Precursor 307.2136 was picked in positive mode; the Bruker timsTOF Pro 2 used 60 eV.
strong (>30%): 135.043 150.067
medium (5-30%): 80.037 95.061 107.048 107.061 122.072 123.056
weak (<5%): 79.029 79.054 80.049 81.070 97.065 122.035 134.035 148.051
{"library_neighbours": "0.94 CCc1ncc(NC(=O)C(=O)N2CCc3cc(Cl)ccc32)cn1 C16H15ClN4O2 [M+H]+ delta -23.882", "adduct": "[M+H]+", "formula": "C16H26N4O2", "precursor_ion": "C16H27N4O2+", "smiles": "CCCN(CC1CCCCO1)C(=O)Nc1cnc(CC)nc1"}
